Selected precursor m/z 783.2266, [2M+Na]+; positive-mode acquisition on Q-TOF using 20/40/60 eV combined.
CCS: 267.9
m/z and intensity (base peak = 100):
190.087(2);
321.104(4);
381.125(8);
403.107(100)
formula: C21H17FN2O4
name: methyl 1-[5-(4-fluorophenyl)-1,2-oxazole-3-carbonyl]-1,2,3,4-tetrahydroquinoline-4-carboxylate
smiles: COC(=O)C1CCN(C(=O)c2cc(-c3ccc(F)cc3)on2)c2ccccc21
